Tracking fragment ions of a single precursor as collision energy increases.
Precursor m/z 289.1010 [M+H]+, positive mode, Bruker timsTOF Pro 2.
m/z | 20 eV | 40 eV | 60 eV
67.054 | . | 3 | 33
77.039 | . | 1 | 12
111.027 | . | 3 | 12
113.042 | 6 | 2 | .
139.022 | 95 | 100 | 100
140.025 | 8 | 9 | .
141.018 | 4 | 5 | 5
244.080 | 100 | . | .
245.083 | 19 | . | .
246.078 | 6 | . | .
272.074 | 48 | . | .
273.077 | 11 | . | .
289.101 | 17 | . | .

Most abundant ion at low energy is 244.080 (C14H14NOS+); at high energy it is 139.022 (C7H7OS+).
Assigned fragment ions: 272.074 C15H14NO2S+; 244.080 C14H14NOS+; 139.022 C7H7OS+; 111.027 C6H7S+; 77.039 C6H5+
Identify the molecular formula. C15H16N2O2S
Canonical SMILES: Cc1cc(C(=O)Nc2ccc(CC(N)=O)cc2)sc1C
